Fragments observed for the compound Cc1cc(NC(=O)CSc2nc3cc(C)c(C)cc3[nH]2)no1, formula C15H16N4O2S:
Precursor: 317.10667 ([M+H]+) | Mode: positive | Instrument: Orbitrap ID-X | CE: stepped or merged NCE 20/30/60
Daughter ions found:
317.10696 117
219.05901 999
191.06381 337
177.04825 569
150.03717 61
147.09166 182
139.05019 61
99.05519 137
